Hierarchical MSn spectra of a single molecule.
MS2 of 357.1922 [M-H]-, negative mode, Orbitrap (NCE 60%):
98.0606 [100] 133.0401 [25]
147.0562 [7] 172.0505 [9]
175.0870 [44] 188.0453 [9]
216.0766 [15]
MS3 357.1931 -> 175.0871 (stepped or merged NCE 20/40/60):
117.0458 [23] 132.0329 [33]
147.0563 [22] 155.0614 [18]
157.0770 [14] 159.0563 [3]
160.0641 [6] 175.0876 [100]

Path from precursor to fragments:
C19H25N4O3- -(C9H14N2O2)-> C10H11N2O-
1. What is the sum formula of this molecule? C19H26N4O3
2. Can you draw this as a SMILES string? CC(CNC(=O)c1ccc2c(c1)NC(=O)CCN2C)N1CCCCC1=O
